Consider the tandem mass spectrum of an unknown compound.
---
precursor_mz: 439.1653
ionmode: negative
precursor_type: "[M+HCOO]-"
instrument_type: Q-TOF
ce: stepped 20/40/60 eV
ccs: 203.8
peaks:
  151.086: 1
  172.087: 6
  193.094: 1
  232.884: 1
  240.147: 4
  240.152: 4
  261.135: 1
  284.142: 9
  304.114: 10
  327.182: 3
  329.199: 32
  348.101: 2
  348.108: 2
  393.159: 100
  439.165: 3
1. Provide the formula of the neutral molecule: C18H26N4O4S
2. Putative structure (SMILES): C1(C(=O)N(C)C)CCS(=O)(=O)C12CN(C(=O)c1ccnn1C1CCCC1)C2
